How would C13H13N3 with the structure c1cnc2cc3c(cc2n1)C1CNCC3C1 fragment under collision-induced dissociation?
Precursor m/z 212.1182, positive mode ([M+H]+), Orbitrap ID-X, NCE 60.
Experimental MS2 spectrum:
-----
44.0493  100 C2H6N+,
168.0683  51 C11H8N2+,
169.0762  72 C11H9N2+,
180.0685  14 C12H8N2+,
181.0763  7 C12H9N2+,
183.0920  46 C12H11N2+,
195.0920  20 C13H11N2+,
212.1189  10 C13H14N3+
-----
